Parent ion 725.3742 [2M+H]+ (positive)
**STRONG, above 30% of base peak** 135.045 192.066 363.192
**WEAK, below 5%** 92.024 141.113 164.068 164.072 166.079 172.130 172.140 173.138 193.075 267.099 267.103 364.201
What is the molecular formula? C19H26N2O5. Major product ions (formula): 363.192 C19H27N2O5+; 267.099 C12H15N2O5+; 192.066 C10H10NO3+; 135.045 C8H7O2+. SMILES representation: CC1CCCCC1NC(=O)COC(=O)CNC(=O)c1ccc(OC)cc1. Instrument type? Bruker timsTOF Pro 2. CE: 40 eV. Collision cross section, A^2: 289.8.
